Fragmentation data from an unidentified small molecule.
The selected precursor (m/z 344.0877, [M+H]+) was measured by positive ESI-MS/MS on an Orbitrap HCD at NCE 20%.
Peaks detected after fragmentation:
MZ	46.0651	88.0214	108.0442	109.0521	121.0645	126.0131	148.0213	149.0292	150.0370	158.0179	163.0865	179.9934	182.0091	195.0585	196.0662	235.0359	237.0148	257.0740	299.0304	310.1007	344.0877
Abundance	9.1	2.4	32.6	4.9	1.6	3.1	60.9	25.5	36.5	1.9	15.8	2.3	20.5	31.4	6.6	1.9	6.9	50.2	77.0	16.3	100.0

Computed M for [M+H]+: 344.0877 - 1.0073 = 343.0804
Searched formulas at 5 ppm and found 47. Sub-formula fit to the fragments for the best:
C15H19FNO3PS -0.9 ppm, 76%
C16H19ClFNO2S -1.4 ppm, 90%
C17H17N3OS2 -2.6 ppm, 100%
C11H16F3N3O4S -2.7 ppm, 85%
C17H17N3OS2 was retained as the molecular formula: -2.6 ppm, RDBE 11, best fragment agreement.
Fragments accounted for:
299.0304 C15H11N2OS2+, loss of dimethylamine or ethylamine (C2H7N)
257.0740 C14H13N2OS+, loss of C3H5NS
150.0370 C8H8NS+, loss of C9H10N2OS
148.0213 C8H6NS+, loss of C9H12N2OS
108.0442 C6H6NO+, loss of C11H12N2S2
Bond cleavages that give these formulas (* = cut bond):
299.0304 *C(=S)Nc1ccc(OCc2nc3ccccc3s2)cc1
257.0740 *Nc1ccc(OCc2nc3ccccc3s2)cc1
150.0370 *Cc1nc2ccccc2s1
148.0213 *Cc1nc2ccccc2s1
With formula C17H17N3OS2, the structure that explains the spectrum is c1(COc2ccc(NC(=S)NCC)cc2)nc2ccccc2s1.
